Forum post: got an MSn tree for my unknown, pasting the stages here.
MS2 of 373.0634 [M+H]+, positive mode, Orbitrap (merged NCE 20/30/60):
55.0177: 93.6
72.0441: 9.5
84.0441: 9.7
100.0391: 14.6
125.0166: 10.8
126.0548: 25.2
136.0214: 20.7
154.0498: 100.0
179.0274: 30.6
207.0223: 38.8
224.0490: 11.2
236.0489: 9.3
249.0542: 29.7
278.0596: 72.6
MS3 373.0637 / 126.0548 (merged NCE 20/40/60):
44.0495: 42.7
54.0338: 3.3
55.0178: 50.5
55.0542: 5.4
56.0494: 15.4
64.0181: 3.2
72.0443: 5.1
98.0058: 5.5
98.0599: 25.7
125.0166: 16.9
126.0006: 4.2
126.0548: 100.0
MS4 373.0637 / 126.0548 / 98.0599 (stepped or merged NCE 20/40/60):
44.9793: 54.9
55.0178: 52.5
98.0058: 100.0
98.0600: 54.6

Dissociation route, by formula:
C13H17N4O5S2+, minus C7H9N3O3S2 gives C6H8NO2+, minus CO gives C5H8NO+
Q: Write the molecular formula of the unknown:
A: C13H16N4O5S2
Q: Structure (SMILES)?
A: n1oc(CCC(=O)NCCC(=O)NS(C)(=O)=O)nc1-c1ccsc1
